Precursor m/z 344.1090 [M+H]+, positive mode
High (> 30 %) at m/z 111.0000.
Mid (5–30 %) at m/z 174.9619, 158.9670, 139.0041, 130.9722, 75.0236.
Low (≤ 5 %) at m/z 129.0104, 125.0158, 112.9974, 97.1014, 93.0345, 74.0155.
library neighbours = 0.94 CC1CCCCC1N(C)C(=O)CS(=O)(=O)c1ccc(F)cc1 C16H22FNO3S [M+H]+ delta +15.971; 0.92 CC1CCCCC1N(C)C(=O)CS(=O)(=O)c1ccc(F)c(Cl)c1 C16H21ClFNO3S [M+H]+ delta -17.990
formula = C16H22ClNO3S
fragments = 174.9619 C6H4ClO2S+, 158.9670 C6H4ClOS+, 130.9722 C5H4ClS+, 111.0000 C6H4Cl+, 75.0236 C6H3+
diagnostic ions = 125.0158 = chlorobenzyl
smiles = CC1CCCCC1N(C)C(=O)CS(=O)(=O)c1ccccc1Cl
instrument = Bruker timsTOF Pro 2
collision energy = 60 eV
ccs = 175.7
